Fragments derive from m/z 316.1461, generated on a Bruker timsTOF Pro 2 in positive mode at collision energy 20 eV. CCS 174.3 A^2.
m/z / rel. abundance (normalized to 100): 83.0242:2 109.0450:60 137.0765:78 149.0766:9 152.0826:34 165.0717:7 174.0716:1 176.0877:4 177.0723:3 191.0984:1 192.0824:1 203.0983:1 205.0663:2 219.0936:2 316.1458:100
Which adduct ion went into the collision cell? [M+H]+. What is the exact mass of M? 315.1383. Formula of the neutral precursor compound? C17H18FN3O2. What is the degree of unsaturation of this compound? 10. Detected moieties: benzene ring, aryl fluoride. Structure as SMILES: CCCc1nc(-c2noc(C(C)Cc3cccc(F)c3)n2)co1.
